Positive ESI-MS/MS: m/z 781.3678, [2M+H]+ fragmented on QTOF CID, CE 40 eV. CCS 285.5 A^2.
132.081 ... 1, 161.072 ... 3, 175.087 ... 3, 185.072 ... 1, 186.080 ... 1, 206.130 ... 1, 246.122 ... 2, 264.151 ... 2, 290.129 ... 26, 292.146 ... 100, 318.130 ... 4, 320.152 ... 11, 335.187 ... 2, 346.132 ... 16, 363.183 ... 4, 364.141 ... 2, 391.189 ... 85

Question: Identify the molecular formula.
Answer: C21H22N6O2
Question: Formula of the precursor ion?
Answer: C42H45N12O4+
Question: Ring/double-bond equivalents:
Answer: 14
Question: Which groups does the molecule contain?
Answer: amide; urea; benzene ring
Question: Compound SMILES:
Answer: CCNC(=O)N1CCc2ccc(NC(=O)c3cn(-c4cccc(C)c4)nn3)cc21
